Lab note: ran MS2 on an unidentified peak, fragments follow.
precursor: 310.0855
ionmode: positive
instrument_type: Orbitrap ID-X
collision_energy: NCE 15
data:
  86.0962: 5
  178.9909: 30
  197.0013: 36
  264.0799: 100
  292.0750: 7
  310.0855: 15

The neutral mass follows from [M+H]+ as 310.0855 - 1.0073 = 309.0782 Da.
28 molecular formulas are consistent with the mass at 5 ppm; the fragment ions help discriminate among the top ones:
C13H15N3O4S -0.3 ppm, 100%
C7H14F3N3O7 -0.5 ppm, 100%
C12H17ClFNO5 +1.0 ppm, 100%
C11H17FNO6P +1.5 ppm, 83%
C13H15N3O4S and C7H14F3N3O7 tie on the fragments. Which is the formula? C13H15N3O4S (-0.3 ppm, RDBE 8).
Breaking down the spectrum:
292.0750 C13H14N3O3S+, loss of water (H2O)
264.0799 C12H14N3O2S+, loss of formic acid (or H2O + CO) (CH2O2)
178.9909 C7H3N2O2S+, loss of C6H13NO2
86.0962 C5H12N+, loss of C8H4N2O4S; leucine/isoleucine immonium
Observed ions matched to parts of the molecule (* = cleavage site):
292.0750 *C(=O)C(CC(C)C)NC(=O)c1cnc2sccn2c1=O
264.0799 *C(CC(C)C)NC(=O)c1cnc2sccn2c1=O
178.9909 *C(=O)c1cnc2sccn2c1=O
86.0962 *NC(*)CC(C)C
Formula C13H15N3O4S - structure O=C(O)C(CC(C)C)NC(=O)c1cnc2sccn2c1=O.
